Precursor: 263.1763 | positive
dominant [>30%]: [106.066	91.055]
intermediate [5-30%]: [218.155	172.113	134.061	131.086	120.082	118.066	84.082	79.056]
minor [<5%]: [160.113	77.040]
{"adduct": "[M+H]+", "neutral_mass": "262.1681", "candidate_formulas": "C12H23FN2O3 (-0.9 ppm), C15H22N2O2 (+3.4 ppm), C14H27ClO2 (-3.6 ppm), C8H19FN8O (+9.3 ppm), C12H26N2O2S (-9.4 ppm); 8 CHNOPSFCl formulas within 10 ppm", "formula": "C15H22N2O2", "fragments": "218.155 C14H20NO+; 172.113 C12H14N+; 134.061 C8H8NO+; 120.082 C8H10N+; 106.066 C7H8N+; 91.055 C7H7+; 84.082 C5H10N+; 79.056 C6H7+", "neutral_losses": "CH3NO (formamide (or NH3 + CO)) to 218.155", "diagnostic_ions": "91.055 = benzyl/tropylium; 84.082 = tetrahydropyridinium (piperidine type); 77.040 = phenyl", "smiles": "CCOC1CCN(C(C(N)=O)c2ccccc2)CC1", "instrument": "Bruker timsTOF Pro 2", "collision_energy": "40 eV", "ccs": "161.1"}
